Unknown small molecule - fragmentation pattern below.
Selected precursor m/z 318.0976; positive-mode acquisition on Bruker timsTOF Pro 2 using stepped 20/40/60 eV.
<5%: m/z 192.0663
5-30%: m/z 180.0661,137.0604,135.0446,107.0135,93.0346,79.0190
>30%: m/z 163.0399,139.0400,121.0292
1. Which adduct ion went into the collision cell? [M+H]+
2. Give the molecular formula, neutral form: C16H15NO6
3. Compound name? 5-{[(2,3-dihydro-1,4-benzodioxin-6-yl)formamido]methyl}-2-methylfuran-3-carboxylic acid
4. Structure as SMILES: Cc1oc(CNC(=O)c2ccc3c(c2)OCCO3)cc1C(=O)O
